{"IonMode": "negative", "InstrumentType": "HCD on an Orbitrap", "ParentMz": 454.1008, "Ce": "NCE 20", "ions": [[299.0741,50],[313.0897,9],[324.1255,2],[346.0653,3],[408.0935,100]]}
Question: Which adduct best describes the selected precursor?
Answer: [M+HCOO]-
Question: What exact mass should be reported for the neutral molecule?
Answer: 409.1020
Question: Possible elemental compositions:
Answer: C17H15ClF3N7 (-0.9 ppm), C17H17F2N5O3S (+1.4 ppm), C12H17F6N5O2S (+4.6 ppm); 94 CHNOPSFCl formulas within 5 ppm
Question: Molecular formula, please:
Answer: C17H17F2N5O3S
Question: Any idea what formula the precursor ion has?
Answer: C18H18F2N5O5S-
Question: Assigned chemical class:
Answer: Anilides
Question: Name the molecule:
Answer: Verubecestat
Question: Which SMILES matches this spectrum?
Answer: CN1C(N)=NC(C)(c2cc(NC(=O)c3ccc(F)cn3)ccc2F)CS1(=O)=O
